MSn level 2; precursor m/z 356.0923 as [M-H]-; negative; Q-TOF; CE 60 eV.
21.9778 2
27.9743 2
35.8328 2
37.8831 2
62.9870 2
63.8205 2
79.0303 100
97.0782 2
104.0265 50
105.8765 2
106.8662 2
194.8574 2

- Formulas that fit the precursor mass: C17H16ClN5O2 (+0.9 ppm), C23H13F2NO (+8.6 ppm), C12H14ClF2N9 (-9.2 ppm); 99 CHNOPSFCl formulas within 10 ppm
- Empirical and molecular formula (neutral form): C17H16ClN5O2
- Annotated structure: C1CN(C(=O)c2ccc(Cl)cc2)CC1NC(=O)c1ccnn1CC#N
